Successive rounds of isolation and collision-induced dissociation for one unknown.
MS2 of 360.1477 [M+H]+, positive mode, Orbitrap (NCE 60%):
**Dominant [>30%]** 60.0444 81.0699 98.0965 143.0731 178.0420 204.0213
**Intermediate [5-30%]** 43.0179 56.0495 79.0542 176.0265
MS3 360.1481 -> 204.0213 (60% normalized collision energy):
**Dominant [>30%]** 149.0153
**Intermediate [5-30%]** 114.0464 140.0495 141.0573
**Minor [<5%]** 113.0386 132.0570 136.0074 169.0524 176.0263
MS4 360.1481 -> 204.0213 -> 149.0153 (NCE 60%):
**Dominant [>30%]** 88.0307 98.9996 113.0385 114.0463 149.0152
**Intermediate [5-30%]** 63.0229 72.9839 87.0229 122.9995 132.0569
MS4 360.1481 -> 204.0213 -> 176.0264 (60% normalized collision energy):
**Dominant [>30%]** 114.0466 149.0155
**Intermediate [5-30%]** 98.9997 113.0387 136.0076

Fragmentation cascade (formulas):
C19H23ClN3O2+ -(C8H16N2O)-> C11H7ClNO+ -(C2HNO)-> C9H6Cl+
C19H23ClN3O2+ -(C8H16N2O)-> C11H7ClNO+ -(CO)-> C10H7ClN+
{"formula": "C19H22ClN3O2", "smiles": "CC(=O)NC1CCC(NC(=O)c2cc(-c3ccc(Cl)cc3)c[nH]2)CC1"}
